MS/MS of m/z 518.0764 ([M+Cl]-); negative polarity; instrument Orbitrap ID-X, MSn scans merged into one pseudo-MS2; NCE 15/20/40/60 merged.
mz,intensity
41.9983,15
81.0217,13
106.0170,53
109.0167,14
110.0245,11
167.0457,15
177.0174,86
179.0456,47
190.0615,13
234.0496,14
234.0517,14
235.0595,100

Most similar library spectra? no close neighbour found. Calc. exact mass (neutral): 483.1064. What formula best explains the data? C24H19F2N3O4S. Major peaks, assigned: 190.0615 C9H8N3O2-, 110.0245 C5H4NO2-, 41.9983 CNO-. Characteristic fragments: 41.9983 = cyanate. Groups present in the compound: lactam, thioether, benzene ring, pyridine, morpholine, aryl fluoride. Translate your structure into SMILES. O=C1c2c(O)c(=O)ccn2N(C2c3ccccc3SCc3c2ccc(F)c3F)C2COCCN12. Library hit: Baloxavir.
